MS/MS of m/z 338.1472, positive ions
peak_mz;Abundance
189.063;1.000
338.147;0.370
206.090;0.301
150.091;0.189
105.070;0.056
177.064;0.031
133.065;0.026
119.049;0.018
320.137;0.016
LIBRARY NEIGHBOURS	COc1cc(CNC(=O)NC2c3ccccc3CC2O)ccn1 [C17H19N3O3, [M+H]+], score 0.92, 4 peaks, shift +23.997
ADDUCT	[M+H]+
CANDIDATE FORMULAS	C15H15N9O (-0.1 ppm), C17H18F3N3O (-0.8 ppm), C14H19N5O5 (+3.9 ppm); 21 CHNOPSFCl formulas within 5 ppm
FORMULA	C17H18F3N3O
FRAGMENTS	206.090 C8H11F3N3+; 189.063 C8H8F3N2+; 177.064 C7H8F3N2+; 150.091 C9H12NO+; 105.070 C8H9+
SMILES	Cc1cc(C(F)(F)F)nc(CCNC(=O)CCc2ccccc2)n1
INSTRUMENT	Orbitrap ID-X
COLLISION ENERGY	NCE 20
